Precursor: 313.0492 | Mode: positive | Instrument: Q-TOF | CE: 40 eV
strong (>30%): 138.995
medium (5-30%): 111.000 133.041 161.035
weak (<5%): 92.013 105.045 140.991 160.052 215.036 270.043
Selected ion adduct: [M+H]+. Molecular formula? C15H9ClN4O2. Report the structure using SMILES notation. Clc1ccccc1-c1nnc(-c2cnc3onc(C)c3c2)o1.
